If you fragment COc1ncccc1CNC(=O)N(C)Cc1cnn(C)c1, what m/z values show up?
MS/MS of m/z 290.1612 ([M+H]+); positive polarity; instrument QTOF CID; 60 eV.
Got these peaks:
minor: 105.046, 110.061
moderate: 65.040, 78.035, 94.066, 122.061
major: 92.050, 95.061
Ion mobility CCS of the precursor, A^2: 165.9
